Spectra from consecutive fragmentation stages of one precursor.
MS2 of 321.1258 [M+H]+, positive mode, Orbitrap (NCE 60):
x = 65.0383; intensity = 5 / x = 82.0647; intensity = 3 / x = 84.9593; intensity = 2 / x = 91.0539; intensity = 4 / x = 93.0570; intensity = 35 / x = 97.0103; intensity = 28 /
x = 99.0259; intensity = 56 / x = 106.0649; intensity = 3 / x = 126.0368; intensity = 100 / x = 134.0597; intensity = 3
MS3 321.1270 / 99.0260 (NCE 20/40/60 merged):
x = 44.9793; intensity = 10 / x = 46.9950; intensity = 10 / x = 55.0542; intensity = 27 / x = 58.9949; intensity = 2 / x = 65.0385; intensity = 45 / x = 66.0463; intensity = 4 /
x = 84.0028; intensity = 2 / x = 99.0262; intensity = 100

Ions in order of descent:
C16H21N2O3S+, minus C11H14N2O3 gives C5H7S+
{"formula": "C16H20N2O3S", "smiles": "Cc1ccccc1NC(=O)NCC(OCCO)c1cccs1"}
